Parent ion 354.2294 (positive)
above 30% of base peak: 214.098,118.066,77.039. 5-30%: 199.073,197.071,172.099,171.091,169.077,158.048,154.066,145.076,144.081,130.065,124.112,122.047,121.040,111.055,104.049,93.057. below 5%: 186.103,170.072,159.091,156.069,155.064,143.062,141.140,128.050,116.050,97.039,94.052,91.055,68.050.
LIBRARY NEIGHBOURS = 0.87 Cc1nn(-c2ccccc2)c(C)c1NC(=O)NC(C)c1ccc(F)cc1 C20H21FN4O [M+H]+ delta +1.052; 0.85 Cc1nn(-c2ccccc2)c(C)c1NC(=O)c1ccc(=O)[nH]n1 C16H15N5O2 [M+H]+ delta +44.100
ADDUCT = [M+H]+
FORMULA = C20H27N5O
GROUPS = tertiary amine; urea; benzene ring; piperazine; pyrrolidine; pyrazole
SMILES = Cc1nn(-c2ccccc2)c(C)c1NC(=O)N1CC2CCCN2CC1C
NAME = N-(3,5-dimethyl-1-phenyl-1H-pyrazol-4-yl)-3-methyl-octahydropyrrolo[1,2-a]pyrazine-2-carboxamide
INSTRUMENT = Bruker timsTOF Pro 2
COLLISION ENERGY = 60 eV
CCS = 195.8
